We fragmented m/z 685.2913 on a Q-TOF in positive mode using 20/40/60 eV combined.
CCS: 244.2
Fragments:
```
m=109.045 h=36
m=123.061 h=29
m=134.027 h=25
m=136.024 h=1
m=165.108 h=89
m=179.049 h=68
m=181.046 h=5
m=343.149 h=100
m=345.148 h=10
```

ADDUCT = [2M+H]+
FORMULA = C16H23FN2O3S
PRECURSOR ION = C32H47F2N4O6S2+
FRAGMENTS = 165.108 C11H14F+, 134.027 C4H8NO2S+, 109.045 C7H6F+
GROUPS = amide; sulfonamide; benzene ring; aryl fluoride
SMILES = CC(C)(C)C(NC(=O)CN1CCCS1(=O)=O)c1ccc(F)cc1
